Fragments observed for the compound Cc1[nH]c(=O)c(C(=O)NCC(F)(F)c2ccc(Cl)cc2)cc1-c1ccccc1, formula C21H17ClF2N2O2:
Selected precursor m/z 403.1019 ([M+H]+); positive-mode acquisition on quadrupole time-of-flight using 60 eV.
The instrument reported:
strong (>30%): 129.0705 212.0715 [C13H10NO2+] 125.0161
medium (5-30%): 128.0624 156.0817 115.0550 157.0658 184.0766 169.0529 166.0658 [C9H9FNO+]
